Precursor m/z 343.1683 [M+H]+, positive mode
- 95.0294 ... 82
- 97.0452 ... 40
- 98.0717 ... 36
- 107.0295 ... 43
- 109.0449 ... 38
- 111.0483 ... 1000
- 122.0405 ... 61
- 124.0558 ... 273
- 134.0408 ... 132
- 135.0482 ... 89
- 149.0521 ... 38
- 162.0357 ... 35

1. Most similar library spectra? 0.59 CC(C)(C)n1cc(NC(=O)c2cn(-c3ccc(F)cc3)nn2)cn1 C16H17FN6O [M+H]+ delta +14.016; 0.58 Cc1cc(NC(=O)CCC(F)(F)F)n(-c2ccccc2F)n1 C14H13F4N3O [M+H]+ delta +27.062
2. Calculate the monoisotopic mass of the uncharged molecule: 342.1604
3. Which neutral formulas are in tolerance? C11H27ClN6O2S (+1.6 ppm), C17H19FN6O (+1.7 ppm), C9H20F6N6O (+2.2 ppm), C16H23F5O2 (-2.3 ppm), C17H27O5P (+4.1 ppm); 54 CHNOPSFCl formulas within 10 ppm
4. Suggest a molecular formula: C17H19FN6O
5. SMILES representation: Cc1cc(NC(=O)c2cn(-c3ccc(F)cc3)nn2)n(C(C)(C)C)n1
6. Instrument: Bruker timsTOF Pro 2
7. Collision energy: 60 eV
8. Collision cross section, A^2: 187.1
